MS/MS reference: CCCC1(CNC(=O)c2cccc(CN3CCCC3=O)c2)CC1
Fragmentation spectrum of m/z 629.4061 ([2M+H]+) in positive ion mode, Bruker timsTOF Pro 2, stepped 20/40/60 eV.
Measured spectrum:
m/z INTENSITY ion
119.0498 0.08 C8H7O+
202.0871 0.91 C12H12NO2+
219.1135 0.11 C12H15N2O2+
315.2079 1.00 C19H27N2O2+
